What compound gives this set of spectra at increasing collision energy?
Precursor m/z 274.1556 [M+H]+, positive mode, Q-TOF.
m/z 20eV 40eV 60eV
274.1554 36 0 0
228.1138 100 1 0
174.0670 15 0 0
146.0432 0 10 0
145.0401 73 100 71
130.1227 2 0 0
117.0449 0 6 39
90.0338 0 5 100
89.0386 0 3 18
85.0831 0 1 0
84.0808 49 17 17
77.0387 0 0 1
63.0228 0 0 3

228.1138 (C13H14N3O+) is most intense at low collision energy but is overtaken by 90.0338 (C6H4N+) at high collision energy.
{"formula": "C15H19N3O2", "smiles": "CCOC1CCCN(C(=O)c2n[nH]c3ccccc23)C1", "name": "3-(3-ethoxypiperidine-1-carbonyl)-1H-indazole"}
